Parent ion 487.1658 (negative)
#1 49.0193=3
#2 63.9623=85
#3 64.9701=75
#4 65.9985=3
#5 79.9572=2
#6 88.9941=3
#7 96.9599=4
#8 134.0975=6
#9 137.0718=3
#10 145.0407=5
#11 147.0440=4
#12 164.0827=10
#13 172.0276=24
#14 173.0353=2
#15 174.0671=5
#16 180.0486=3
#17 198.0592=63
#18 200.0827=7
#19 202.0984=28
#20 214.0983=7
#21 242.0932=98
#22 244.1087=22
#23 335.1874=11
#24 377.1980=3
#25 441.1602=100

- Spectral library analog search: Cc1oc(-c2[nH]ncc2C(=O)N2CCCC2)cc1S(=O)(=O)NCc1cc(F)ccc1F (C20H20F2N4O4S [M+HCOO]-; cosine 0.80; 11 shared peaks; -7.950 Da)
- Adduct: [M+HCOO]-
- Possible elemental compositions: C22H26N4O4S (+0.3 ppm), C22H32ClFN2S2 (-0.8 ppm), C23H22N8S (-2.8 ppm); 110 CHNOPSFCl formulas within 5 ppm
- State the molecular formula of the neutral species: C22H26N4O4S
- Determine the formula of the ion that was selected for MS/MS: C23H27N4O6S-
- What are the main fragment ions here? 441.1602 C22H25N4O4S-, 242.0932 C13H12N3O2-, 198.0592 C9H12NO2S-, 64.9701 HO2S-, 63.9623 O2S-
- Which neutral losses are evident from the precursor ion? CH2O2 (formic acid from the adduct) to 441.1602
- Putative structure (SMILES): Cc1oc(-c2[nH]ncc2C(=O)N2CCCC2)cc1S(=O)(=O)NCCCc1ccccc1
- Name: 2-METHYL-N-(3-PHENYLPROPYL)-5-[4-(PYRROLIDINE-1-CARBONYL)-1H-PYRAZOL-5-YL]FURAN-3-SULFONAMIDE
- MS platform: Orbitrap ID-X, MSn scans merged into one pseudo-MS2
- CE: NCE 15/20/40/60 merged
